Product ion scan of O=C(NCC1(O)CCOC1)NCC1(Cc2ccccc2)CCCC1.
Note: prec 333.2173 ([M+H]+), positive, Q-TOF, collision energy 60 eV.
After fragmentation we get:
[91.055,1000],[83.050,360],[70.066,193],[82.066,178],[105.071,72],[71.050,50],[100.076,48],[67.042,45],[131.086,37],[79.054,22]
[77.039,22],[118.087,21]
